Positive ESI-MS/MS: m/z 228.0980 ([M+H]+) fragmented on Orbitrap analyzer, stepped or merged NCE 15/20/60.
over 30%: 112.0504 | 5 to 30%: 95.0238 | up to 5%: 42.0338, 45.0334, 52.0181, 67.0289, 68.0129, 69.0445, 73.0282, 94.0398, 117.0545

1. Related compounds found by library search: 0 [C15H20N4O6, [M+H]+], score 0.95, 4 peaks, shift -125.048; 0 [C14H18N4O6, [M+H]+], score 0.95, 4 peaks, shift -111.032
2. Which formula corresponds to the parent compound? C9H13N3O4
3. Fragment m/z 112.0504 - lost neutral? C5H8O3
4. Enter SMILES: C(O)C1OC(n2ccc(N)nc2=O)CC1O
